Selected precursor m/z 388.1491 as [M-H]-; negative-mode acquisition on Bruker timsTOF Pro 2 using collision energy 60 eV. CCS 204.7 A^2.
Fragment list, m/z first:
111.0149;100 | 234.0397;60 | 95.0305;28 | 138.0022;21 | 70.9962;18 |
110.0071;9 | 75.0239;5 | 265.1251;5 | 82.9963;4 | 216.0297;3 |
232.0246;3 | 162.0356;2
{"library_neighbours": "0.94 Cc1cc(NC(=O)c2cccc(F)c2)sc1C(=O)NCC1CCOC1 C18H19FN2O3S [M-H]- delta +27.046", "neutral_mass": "389.1573", "formula": "C20H24FN3O2S", "fragments": "234.0397 C12H9FNOS-, 138.0022 C6H4NOS-, 111.0149 C5H5NS-, 110.0071 C5H4NS-, 95.0305 C6H4F-", "smiles": "C(=O)(NCCC1CCCNC1)c1sc(NC(=O)c2cccc(F)c2)cc1C", "name": "5-(3-fluorobenzamido)-3-methyl-N-[2-(piperidin-3-yl)ethyl]thiophene-2-carboxamide"}
